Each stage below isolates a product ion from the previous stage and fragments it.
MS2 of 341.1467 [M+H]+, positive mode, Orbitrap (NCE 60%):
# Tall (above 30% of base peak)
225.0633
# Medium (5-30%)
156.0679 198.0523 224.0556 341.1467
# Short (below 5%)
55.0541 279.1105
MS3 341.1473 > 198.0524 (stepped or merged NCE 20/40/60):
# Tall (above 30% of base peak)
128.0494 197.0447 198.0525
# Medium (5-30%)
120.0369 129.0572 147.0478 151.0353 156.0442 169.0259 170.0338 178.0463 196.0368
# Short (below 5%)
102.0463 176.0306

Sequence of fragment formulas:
C17H20F3N2O2+ -(C7H13NO2)-> C10H7F3N+
FORMULA: C17H19F3N2O2
SMILES: OCCOC1CCN(c2ccnc3cc(C(F)(F)F)ccc23)CC1
